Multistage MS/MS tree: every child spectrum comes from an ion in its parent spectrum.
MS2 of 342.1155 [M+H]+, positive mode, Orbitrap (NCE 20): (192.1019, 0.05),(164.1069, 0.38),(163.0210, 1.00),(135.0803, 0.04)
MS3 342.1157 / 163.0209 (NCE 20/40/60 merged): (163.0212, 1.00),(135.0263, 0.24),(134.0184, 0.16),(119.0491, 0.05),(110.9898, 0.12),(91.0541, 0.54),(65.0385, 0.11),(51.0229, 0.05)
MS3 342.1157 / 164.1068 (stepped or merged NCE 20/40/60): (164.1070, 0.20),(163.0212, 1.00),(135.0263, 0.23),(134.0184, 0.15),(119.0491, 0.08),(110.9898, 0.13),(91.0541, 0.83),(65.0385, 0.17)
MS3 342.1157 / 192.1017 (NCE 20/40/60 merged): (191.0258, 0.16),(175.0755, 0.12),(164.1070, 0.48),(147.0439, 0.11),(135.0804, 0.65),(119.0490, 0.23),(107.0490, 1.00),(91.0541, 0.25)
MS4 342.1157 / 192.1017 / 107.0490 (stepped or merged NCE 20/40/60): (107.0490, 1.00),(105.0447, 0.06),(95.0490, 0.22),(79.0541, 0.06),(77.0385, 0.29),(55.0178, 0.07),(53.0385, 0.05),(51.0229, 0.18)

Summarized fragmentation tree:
C19H20NO3S+, minus C10H13NO2 gives C9H7OS+
C19H20NO3S+, minus C9H6O2S gives C10H14NO+
C19H20NO3S+, minus C8H6OS gives C11H14NO2+, minus C4H7NO gives C7H7O+
Question: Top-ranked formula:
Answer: C19H19NO3S
Question: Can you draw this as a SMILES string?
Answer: O=C(Cc1ccc(OCC)cc1)NCc1cc(-c2ccco2)cs1
